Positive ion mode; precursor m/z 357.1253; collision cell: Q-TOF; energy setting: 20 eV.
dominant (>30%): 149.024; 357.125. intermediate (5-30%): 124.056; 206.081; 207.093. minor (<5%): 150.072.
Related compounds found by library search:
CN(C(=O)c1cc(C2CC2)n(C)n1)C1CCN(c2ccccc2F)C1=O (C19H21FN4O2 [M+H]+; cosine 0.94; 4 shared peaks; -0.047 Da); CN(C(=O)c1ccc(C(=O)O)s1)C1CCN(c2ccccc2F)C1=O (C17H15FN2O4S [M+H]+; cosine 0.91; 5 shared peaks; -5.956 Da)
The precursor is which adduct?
[M+H]+
Candidate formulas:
C19H17FN2O4 (+2.2 ppm), C11H16N8O6 (-3.5 ppm), C14H17F5N2O3 (+5.9 ppm), C13H26Cl2N4OS (-6.8 ppm), C9H18ClF5N6O (+8.3 ppm); 100 CHNOPSFCl formulas within 10 ppm
Which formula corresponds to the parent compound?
C19H17FN2O4
Structure, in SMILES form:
CN(C(=O)c1ccc(C(=O)O)cc1)C1CCN(c2ccccc2F)C1=O
